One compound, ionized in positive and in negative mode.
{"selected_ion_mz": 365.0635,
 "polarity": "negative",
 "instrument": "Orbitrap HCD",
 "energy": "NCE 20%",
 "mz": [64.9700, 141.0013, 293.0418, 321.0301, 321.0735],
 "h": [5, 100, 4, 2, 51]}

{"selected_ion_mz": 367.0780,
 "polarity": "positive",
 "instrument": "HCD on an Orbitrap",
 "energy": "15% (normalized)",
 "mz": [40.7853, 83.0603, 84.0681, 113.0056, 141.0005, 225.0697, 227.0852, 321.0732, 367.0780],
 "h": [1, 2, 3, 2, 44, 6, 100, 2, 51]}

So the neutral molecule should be 366.0708 from 365.0635 as [M-H]-; 366.0707 from 367.0780 as [M+H]+.
Formula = C16H18N2O4S2
Fragments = from the [M-H]- precursor, 321.0735 C15H17N2O2S2-, 293.0418 C13H13N2O2S2-, 141.0013 C6H5O2S-, 64.9700 HO2S-
Smiles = O=C(O)C(c1ccsc1)N1CCN(S(=O)(=O)c2ccccc2)CC1
